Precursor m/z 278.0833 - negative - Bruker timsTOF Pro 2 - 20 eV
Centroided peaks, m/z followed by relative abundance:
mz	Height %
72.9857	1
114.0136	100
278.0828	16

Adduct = [M-H]-
Candidate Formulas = C12H16F3NOS (+0.4 ppm), C14H14FNO4 (-0.4 ppm), C10H13N7OS (+1.2 ppm), C11H15F2NO5 (-4.5 ppm), C9H17N3O5S (+6.0 ppm); 29 CHNOPSFCl formulas within 10 ppm
Formula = C10H13N7OS
Fragments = 114.0136 C3H4N3S-
Rdbe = 8
Smiles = Cc1nnc(NC(=O)NCc2nnc3n2CCC3)s1
